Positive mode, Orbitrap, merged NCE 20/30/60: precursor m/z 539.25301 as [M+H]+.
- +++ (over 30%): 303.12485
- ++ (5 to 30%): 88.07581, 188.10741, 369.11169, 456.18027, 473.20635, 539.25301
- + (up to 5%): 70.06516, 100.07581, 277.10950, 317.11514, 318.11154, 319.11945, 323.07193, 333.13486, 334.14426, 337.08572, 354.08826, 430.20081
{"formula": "C28H35ClN6O3", "groups": "amide, methoxy, tertiary amine, aniline nitrogen, benzene ring, morpholine, pyrimidine", "smiles": "COc1c(Nc2ncc(Cl)c(NC3C4C=CC(C4)C3C(N)=O)n2)ccc2c1CCC(N1CCOCC1)CC2"}
